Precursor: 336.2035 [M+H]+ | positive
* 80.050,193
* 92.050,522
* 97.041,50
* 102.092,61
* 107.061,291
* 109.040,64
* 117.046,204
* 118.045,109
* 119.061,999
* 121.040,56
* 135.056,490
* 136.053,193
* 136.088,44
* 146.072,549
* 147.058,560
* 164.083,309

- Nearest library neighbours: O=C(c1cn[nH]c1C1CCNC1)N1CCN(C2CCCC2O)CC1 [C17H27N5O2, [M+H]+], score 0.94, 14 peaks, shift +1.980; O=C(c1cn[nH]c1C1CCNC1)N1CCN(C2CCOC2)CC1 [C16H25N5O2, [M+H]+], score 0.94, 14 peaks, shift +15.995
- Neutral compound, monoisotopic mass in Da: 335.1957
- What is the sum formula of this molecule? C16H25N5O3
- Groups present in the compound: amide, lactam, methoxy, secondary amine, pyrrolidine, pyrazole
- Output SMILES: COCCN1CCCN(C(=O)c2cn[nH]c2C2CCNC2)CC1=O
- What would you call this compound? 1-(2-methoxyethyl)-4-[5-(pyrrolidin-3-yl)-1H-pyrazole-4-carbonyl]-1,4-diazepan-2-one
- Instrument: Bruker timsTOF Pro 2
- Which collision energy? 60 eV
- Collision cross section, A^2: 174.3
